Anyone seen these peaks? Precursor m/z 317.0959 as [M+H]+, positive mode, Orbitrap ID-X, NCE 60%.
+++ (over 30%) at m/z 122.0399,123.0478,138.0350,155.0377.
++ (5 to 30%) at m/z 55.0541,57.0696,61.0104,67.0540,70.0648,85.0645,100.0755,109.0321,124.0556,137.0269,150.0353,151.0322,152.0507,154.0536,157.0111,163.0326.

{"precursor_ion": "C13H18FN2O4S+", "fragments": "152.0507 C8H7FNO+, 150.0353 C8H5FNO+, 138.0350 C7H5FNO+, 124.0556 C7H7FN+, 122.0399 C7H5FN+, 100.0755 C5H10NO+, 85.0645 C5H9O+, 67.0540 C5H7+", "diagnostic_ions": "57.0696 = butyl cation", "formula": "C13H17FN2O4S", "rdbe": "6", "groups": "amide; aniline nitrogen; sulfonamide; benzene ring; aryl fluoride", "smiles": "CS(=O)(=O)Nc1ccc(F)cc1C(=O)NC1CCOCC1"}
